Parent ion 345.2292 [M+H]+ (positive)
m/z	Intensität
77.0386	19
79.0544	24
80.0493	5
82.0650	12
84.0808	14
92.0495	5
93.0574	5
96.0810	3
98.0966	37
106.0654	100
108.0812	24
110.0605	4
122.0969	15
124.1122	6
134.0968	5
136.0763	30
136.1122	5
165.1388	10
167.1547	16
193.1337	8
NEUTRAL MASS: 344.2212
CANDIDATE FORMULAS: C19H28N4O2 (+2.0 ppm), C19H36OS2 (+3.4 ppm), C16H32ClF3N2 (+3.8 ppm), C14H29ClN8 (+4.5 ppm), C16H32N4O2S (-7.8 ppm); 24 CHNOPSFCl formulas within 10 ppm
FORMULA: C19H28N4O2
FRAGMENTS: 136.0763 C8H10NO+; 106.0654 C7H8N+; 98.0966 C6H12N+
SMILES: COc1nc(C)ccc1CNC(=O)N1CC2CN3CCCCC3C2C1
NAME: N-[(2-methoxy-6-methylpyridin-3-yl)methyl]-decahydro-1H-pyrrolo[3,4-a]indolizine-2-carboxamide
INSTRUMENT: Bruker timsTOF Pro 2
COLLISION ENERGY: 60 eV
CCS: 175.3
